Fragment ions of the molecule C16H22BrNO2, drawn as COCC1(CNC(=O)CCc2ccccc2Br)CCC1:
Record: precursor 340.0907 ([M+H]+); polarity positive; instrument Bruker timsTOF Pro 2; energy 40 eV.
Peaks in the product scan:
| Product m/z | norm. int. | label |
| :-: | :-: | :-: |
| 77.040 | 4.5 | C6H5+ |
| 79.055 | 11.4 | C6H7+ |
| 81.071 | 46.0 | C6H9+ |
| 98.097 | 45.3 | C6H12N+ |
| 103.055 | 5.4 | C8H7+ |
| 104.063 | 56.7 | C8H8+ |
| 130.123 | 4.0 | C7H16NO+ |
| 168.965 | 29.9 | C7H6Br+ |
| 182.981 | 100.0 | C8H8Br+ |
